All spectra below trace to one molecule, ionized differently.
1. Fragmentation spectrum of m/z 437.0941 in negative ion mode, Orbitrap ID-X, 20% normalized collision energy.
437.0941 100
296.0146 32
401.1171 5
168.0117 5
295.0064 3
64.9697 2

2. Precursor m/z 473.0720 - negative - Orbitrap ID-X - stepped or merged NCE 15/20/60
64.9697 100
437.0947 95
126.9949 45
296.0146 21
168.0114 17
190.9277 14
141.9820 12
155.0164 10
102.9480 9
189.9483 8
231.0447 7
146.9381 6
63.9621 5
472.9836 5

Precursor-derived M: 438.1014 from 437.0941 as [M-H]-; 438.1026 from 473.0720 as [M+Cl]-.
Formula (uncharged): C20H23ClN2O5S. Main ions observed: from the [M+Cl]- precursor, 437.0947 C20H22ClN2O5S-; 63.9621 O2S-. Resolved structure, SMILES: O=C(COc1ccc(S(=O)(=O)NCc2ccccc2)cc1Cl)NCC1CCCO1.
